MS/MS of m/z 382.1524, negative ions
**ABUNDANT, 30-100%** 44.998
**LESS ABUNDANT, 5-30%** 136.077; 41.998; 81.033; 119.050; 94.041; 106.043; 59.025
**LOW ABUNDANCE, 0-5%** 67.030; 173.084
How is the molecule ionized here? [M+HCOO]-
Formula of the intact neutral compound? C18H19N5O2
What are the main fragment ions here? 136.077 C8H10NO-; 119.050 C8H7O-; 106.043 C7H6O-; 94.041 C4H4N3-; 81.033 C3H3N3-; 59.025 CH3N2O-; 41.998 CNO-
Which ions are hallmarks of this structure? 41.998 = cyanate
Q: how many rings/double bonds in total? 12
Structure, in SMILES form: O=C(NCCc1ccc(O)cc1)Nc1ccn(Cc2ccccn2)n1
MS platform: Orbitrap ID-X
Collision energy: 60% (normalized)
